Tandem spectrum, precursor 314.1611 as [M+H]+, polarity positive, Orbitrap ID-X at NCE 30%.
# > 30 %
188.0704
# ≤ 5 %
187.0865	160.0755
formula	C16H19N5O2
fragments	188.0704 C11H10NO2+, 187.0865 C11H11N2O+, 160.0755 C10H10NO+
smiles	CC(NC(=O)c1ccccc1N1CCCC1=O)c1nncn1C
